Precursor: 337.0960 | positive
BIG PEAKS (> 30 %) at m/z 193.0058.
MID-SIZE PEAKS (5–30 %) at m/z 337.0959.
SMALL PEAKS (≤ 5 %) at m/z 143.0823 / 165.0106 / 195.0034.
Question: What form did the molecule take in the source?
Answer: [M+H]+
Question: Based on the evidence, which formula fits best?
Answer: C16H17ClN2O4
Question: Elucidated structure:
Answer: c1c(Cl)ccc2c1C=C(C(=O)N1CCOC(C(=O)NC)C1)CO2
Question: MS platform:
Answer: Bruker timsTOF Pro 2
Question: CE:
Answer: 20 eV
Question: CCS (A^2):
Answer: 178.1
